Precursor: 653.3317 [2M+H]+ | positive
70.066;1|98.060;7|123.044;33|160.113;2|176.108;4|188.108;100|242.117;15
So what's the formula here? C19H22N2O3. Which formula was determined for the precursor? C38H45N4O6+. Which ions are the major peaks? 242.117 C15H16NO2+; 188.108 C12H14NO+; 123.044 C7H7O2+. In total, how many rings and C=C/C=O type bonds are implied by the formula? 10. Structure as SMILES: O=C1CCCN1Cc1ccc(CNC(=O)c2ccoc2CC)cc1. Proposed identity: 2-ethyl-N-({4-[(2-oxopyrrolidin-1-yl)methyl]phenyl}methyl)furan-3-carboxamide. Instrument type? Bruker timsTOF Pro 2. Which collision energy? 60 eV. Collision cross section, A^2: 242.2.
